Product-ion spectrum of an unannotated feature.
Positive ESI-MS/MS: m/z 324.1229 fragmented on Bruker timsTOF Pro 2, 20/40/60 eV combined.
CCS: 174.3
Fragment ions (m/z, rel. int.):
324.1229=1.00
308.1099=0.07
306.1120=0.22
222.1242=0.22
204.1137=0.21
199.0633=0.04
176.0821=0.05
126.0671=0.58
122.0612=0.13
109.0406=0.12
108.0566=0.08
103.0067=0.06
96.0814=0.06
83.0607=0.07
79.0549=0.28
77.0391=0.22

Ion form [M+H]+; neutral M computed as 324.1229 - 1.0073 = 323.1156.
There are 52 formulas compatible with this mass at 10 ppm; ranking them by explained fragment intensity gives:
C14H18ClN5O2 +2.2 ppm, 97%
C12H17N7O2S -2.5 ppm, 97%
C13H18N5O3P +2.8 ppm, 97%
C12H14FN7O3 +4.4 ppm, 97%
C9H15F2N7O4 +0.8 ppm, 95%
Candidates C14H18ClN5O2 and C12H17N7O2S share identical fragment coverage; final call C14H18ClN5O2 (+2.2 ppm, RDBE 8).
Given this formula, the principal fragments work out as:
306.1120 C14H17ClN5O+, loss of water (H2O)
222.1242 C11H16N3O2+, loss of C3H3ClN2
126.0671 C5H8N3O+, loss of C9H11ClN2O
79.0549 C6H7+, loss of C8H12ClN5O2
77.0391 C6H5+, loss of C8H14ClN5O2
Candidate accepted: c1c(C)nc(NC2CC(Cn3cc(Cl)cn3)CC2O)nc1O, C14H18ClN5O2.
